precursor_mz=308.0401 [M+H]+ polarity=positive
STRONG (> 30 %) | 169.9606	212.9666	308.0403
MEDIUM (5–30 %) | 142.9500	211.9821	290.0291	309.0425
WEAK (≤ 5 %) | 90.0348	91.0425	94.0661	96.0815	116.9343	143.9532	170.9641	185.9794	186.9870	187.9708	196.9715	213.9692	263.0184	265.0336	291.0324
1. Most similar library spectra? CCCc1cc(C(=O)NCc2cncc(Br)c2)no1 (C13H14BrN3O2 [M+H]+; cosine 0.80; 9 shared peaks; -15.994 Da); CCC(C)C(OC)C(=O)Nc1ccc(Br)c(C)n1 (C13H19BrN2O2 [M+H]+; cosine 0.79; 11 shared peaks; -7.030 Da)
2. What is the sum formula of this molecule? C13H14BrN3O
3. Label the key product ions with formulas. 290.0291 C13H13BrN3+; 212.9666 C7H6BrN2O+; 169.9606 C6H5BrN+; 91.0425 C6H5N+; 90.0348 C6H4N+
4. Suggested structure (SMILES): Cc1nc(NC(=O)C2(C#N)CCCC2)ccc1Br
5. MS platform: Bruker timsTOF Pro 2
6. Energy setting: stepped 20/40/60 eV
7. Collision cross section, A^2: 165.5
